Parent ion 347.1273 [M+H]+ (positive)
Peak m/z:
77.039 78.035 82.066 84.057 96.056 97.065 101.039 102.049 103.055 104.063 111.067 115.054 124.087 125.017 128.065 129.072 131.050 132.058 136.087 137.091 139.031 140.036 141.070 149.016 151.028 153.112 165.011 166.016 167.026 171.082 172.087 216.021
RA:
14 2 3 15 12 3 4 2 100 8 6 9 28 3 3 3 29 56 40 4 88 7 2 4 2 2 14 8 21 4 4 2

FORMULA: C17H19ClN4O2
DIAGNOSTIC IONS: 77.039 = phenyl
SMILES: Cc1nnc(CNC(=O)C2CCOc3ccc(Cl)cc32)n1C1CC1
INSTRUMENT: Bruker timsTOF Pro 2
COLLISION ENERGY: 60 eV
CCS: 179.3
